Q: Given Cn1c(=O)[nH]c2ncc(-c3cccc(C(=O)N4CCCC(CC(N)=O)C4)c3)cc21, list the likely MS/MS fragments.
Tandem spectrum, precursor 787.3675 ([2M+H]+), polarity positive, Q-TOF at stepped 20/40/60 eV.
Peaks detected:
ProductMz:
125.108; 252.078; 377.162; 394.188
Intensity:
4; 57; 5; 100
Ion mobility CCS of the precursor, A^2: 276.7
